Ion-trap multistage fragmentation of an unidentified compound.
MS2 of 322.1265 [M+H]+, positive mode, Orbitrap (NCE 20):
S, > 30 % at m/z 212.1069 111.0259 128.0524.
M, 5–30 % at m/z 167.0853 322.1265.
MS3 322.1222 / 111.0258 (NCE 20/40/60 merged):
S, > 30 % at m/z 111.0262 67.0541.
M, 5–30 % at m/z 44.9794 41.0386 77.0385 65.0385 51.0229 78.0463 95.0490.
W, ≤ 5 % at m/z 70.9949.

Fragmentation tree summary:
C20H20NOS+, minus C14H13NO gives C6H7S+
Formula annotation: C20H19NOS
Which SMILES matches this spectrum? O=C(Cc1ccc(-c2ccccc2)cc1)NCCc1cccs1
Which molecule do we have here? 2-[1,1'-biphenyl]-4-yl-N-[2-(2-thienyl)ethyl]acetamide
